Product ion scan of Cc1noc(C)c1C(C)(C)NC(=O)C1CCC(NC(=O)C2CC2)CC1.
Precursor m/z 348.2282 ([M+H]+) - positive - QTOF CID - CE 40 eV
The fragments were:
#,m/z,RelativeIntensity
1,79.054,32
2,80.050,33
3,81.057,23
4,81.070,93
5,83.086,86
6,86.060,104
7,96.081,597
8,97.065,30
9,98.097,69
10,108.081,24
11,110.096,21
12,126.092,450
13,138.092,1000
14,166.123,307
15,194.117,31
16,211.144,24
Ion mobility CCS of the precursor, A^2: 179.6
